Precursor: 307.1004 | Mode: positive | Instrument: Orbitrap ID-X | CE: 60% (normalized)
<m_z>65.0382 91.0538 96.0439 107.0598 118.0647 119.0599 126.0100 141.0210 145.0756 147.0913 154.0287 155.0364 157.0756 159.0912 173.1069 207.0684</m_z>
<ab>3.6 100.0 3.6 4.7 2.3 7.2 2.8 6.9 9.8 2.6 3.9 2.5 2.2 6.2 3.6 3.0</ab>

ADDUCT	[M+H]+
FORMULA	C17H14N4S
FRAGMENTS	91.0538 C7H7+
